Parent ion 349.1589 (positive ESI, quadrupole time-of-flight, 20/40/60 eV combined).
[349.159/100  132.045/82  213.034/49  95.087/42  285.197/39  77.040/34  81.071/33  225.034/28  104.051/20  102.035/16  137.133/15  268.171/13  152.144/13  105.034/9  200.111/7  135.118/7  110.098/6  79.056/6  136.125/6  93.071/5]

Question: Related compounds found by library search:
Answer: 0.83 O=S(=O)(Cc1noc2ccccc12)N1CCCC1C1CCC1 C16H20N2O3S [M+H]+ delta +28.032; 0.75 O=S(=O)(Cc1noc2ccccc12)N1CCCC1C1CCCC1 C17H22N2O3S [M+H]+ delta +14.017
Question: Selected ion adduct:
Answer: [M+H]+
Question: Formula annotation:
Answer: C18H24N2O3S
Question: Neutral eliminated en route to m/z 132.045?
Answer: C10H19NO2S
Question: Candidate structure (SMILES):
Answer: O=S(=O)(Cc1noc2ccccc12)N1CCCC1C1CCCCC1
